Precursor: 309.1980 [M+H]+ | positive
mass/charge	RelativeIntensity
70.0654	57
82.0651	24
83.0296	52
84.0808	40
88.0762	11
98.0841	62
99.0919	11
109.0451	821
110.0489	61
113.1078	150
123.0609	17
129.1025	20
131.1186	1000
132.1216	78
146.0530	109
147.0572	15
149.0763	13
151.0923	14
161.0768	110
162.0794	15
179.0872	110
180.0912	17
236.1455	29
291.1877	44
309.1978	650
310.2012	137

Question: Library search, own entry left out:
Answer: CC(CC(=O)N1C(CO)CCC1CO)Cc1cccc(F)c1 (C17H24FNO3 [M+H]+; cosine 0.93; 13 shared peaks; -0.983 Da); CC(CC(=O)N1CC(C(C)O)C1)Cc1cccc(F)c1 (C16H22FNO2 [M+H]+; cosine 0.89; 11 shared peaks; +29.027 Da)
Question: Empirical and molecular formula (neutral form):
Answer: C17H25FN2O2
Question: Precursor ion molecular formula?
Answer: C17H26FN2O2+
Question: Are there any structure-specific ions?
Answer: 109.0451 = fluorobenzyl
Question: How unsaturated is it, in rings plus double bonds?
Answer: 6
Question: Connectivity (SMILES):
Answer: CC(CC(=O)N1CCN(C)CC1CO)Cc1cccc(F)c1
Question: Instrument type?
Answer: Bruker timsTOF Pro 2
Question: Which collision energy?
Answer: stepped 20/40/60 eV
Question: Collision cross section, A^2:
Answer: 168.8
